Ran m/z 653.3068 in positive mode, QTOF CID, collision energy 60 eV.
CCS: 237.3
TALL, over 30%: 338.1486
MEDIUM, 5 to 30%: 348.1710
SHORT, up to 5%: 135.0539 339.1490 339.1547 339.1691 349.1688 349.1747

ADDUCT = [2M+Na]+
NEUTRAL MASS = 315.1583
FORMULA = C17H21N3O3
PRECURSOR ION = C34H42N6NaO6+
FRAGMENTS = 338.1486 C17H21N3NaO3+; 135.0539 C5H8N2NaO+
SMILES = C1(C)OCCN(Cc2nc(-c3ccccc3)oc2C)C1C(N)=O
